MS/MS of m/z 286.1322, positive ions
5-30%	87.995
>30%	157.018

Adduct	[M+H]+
Neutral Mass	285.1244
Formula	C13H20ClN3O2
Fragments	157.018 C6H6ClN2O+
Rdbe	5
Smiles	c1(C(=O)N2CCC(C)(CO)CC2)nn(C)c(C)c1Cl
Name	[1-(4-chloro-1,5-dimethyl-1H-pyrazole-3-carbonyl)-4-methylpiperidin-4-yl]methanol
Instrument	Bruker timsTOF Pro 2
Collision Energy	60 eV
Ccs	164.1
